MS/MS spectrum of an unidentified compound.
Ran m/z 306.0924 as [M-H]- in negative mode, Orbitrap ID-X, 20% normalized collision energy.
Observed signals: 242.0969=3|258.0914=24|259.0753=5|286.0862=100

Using [M-H]-, the arithmetic 306.0924 + 1.0073 gives 307.0997 Da for M.
Mass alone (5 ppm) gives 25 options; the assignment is C19H14FNO2, error -3.8 ppm, RDBE 13.
My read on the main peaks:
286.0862 C19H12NO2-, loss of hydrogen fluoride (FH)
259.0753 C18H11O2-, loss of CH2FN
258.0914 C18H12NO-, loss of CHFO
242.0969 C18H12N-, loss of CHFO2
Annotated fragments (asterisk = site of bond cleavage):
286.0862 *c1cc(C#Cc2ccccc2CC#N)ccc1CCC(=O)O
259.0753 *Cc1ccccc1C#Cc1ccc(CCC(=O)O)c(*)c1
242.0969 *CCc1ccc(C#Cc2ccccc2CC#N)cc1*
With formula C19H14FNO2, the structure that explains the spectrum is N#CCc1ccccc1C#Cc1ccc(CCC(=O)O)c(F)c1.
